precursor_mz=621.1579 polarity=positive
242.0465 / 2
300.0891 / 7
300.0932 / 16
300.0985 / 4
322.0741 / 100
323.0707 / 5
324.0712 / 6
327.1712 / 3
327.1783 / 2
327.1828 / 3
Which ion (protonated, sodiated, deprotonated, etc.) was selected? [2M+Na]+. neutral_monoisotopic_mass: 299.0841. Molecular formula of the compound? C14H13N5OS. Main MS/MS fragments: 322.0741 C14H13N5NaOS+. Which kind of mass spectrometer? Bruker timsTOF Pro 2. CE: 20 eV. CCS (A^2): 237.5.
